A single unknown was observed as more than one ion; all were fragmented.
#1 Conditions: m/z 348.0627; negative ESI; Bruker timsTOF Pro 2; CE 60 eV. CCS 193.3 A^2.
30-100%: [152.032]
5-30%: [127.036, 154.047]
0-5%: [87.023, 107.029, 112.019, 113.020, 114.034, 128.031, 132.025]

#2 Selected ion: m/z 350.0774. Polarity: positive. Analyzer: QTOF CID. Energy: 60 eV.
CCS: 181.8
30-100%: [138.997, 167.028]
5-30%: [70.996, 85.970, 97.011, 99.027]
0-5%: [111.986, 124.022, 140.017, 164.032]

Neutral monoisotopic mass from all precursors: 349.0700 from 348.0627 as [M-H]-; 349.0701 from 350.0774 as [M+H]+.
Q: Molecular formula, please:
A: C16H13F2N3O2S
Q: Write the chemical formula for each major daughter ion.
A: from the [M-H]- precursor, 154.047 C8H6F2N-, 152.032 C8H4F2N-, 127.036 C7H5F2-
Q: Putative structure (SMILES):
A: c1(F)cc(F)c2c(c1)N(C(=O)C(=O)Nc1nc(C3CC3)cs1)CC2
